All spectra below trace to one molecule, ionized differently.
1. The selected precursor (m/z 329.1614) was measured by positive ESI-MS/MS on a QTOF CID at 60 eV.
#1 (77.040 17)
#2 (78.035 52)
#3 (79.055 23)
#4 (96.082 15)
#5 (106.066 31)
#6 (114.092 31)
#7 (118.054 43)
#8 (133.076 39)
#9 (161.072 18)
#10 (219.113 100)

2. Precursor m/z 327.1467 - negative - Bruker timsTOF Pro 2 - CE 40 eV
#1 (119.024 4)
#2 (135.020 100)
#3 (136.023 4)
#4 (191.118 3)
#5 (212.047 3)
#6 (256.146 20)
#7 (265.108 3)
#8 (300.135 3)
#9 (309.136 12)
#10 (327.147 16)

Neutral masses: 328.1541 from 329.1614 as [M+H]+, 328.1540 from 327.1467 as [M-H]-.
- Elemental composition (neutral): C17H20N4O3
- Fragment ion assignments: from the [M+H]+ precursor, 219.113 C12H15N2O2+; 133.076 C8H9N2+; 118.054 C7H6N2+; 114.092 C6H12NO+; 78.035 C5H4N+
- Propose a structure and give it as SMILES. CC1CN(c2ccc(C(=O)Nc3ncccc3O)cn2)CC(C)O1
- Annotated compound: 6-(2,6-dimethylmorpholin-4-yl)-N-(3-hydroxypyridin-2-yl)pyridine-3-carboxamide
